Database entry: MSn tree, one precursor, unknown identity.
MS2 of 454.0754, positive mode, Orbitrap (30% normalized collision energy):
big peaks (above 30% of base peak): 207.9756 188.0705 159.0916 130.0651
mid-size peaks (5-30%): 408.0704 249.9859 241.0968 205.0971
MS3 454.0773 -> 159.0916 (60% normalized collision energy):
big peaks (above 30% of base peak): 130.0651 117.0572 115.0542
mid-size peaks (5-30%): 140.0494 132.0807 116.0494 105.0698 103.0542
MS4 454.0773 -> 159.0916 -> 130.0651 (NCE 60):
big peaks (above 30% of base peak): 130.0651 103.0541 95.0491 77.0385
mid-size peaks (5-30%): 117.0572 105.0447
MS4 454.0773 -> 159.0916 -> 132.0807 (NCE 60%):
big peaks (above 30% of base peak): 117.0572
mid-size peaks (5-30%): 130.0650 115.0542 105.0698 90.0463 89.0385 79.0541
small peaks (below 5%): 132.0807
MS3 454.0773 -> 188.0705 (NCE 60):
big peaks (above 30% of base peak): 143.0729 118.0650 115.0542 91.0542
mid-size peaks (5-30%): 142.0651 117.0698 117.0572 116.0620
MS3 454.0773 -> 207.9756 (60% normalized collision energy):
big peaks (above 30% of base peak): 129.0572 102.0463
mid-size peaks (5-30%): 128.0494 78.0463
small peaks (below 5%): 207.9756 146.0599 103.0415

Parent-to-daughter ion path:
C22H21BrN3O3+ -(C12H10BrNO3)-> C10H11N2+ -(CH3N)-> C9H8N+
C22H21BrN3O3+ -(C12H10BrNO3)-> C10H11N2+ -(CHN)-> C9H10N+
C22H21BrN3O3+ -(C11H11BrN2O)-> C11H10NO2+
C22H21BrN3O3+ -(C13H14N2O3)-> C9H7BrN+
Q: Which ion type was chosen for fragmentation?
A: [M+H]+
Q: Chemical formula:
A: C22H20BrN3O3
Q: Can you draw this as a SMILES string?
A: O=C(CCn1ccc2c(Br)cccc21)NC(Cc1c[nH]c2ccccc12)C(=O)O
